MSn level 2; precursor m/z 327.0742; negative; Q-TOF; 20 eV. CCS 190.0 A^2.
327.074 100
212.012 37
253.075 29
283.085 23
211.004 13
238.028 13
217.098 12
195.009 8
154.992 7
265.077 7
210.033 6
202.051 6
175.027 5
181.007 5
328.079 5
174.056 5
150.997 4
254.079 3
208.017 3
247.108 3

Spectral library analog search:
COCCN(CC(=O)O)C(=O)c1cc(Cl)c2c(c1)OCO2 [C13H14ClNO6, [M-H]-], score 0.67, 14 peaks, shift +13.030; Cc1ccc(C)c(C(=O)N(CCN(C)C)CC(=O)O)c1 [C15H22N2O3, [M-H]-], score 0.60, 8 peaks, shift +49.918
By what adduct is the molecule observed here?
[M-H]-
Elemental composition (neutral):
C14H17ClN2O5
Deduce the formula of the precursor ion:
C14H16ClN2O5-
Main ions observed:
283.085 C13H16ClN2O3-, 253.075 C12H14ClN2O2-, 238.028 C11H9ClNO3-, 217.098 C12H13N2O2-, 212.012 C9H7ClNO3-
What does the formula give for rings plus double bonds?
7
Putative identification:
2-[1-(7-chloro-1,3-dioxaindan-5-yl)-N-[2-(dimethylamino)ethyl]formamido]acetic acid
Structure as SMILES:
CN(C)CCN(CC(=O)O)C(=O)c1cc(Cl)c2c(c1)OCO2
